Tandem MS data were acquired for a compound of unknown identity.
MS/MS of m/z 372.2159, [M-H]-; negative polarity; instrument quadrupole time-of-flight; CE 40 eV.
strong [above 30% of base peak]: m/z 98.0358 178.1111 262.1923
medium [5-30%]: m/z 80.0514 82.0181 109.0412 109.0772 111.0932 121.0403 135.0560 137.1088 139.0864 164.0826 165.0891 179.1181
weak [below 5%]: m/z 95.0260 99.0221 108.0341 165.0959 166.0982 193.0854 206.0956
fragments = 262.1923 C15H24N3O-, 178.1111 C8H12N5-, 109.0772 C6H9N2-
formula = C18H27N7O2
rdbe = 9
smiles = O=C(Cn1cnnn1)N1CCCC(Cc2nc(C3CCCCCC3)no2)C1
